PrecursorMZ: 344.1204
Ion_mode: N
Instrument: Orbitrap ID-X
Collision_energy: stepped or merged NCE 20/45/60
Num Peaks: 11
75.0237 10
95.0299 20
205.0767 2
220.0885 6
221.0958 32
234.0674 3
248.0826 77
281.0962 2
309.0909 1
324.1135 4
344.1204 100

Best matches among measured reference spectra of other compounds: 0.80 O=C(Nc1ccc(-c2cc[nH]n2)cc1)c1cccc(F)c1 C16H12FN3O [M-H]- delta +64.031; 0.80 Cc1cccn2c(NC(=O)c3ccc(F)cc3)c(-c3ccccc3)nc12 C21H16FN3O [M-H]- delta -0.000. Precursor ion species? [M-H]-. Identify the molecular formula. C21H16FN3O. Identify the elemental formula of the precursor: C21H15FN3O-. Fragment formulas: 324.1135 C21H14N3O-; 248.0826 C15H10N3O-; 221.0958 C14H11N3-; 220.0885 C14H10N3-; 95.0299 C6H4F-; 75.0237 C6H3-. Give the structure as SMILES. Cc1cc(-c2nc3ccccc3[nH]2)ccc1NC(=O)c1ccccc1F. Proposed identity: N-[4-(1H-benzimidazol-2-yl)-2-methylphenyl]-2-fluorobenzamide.
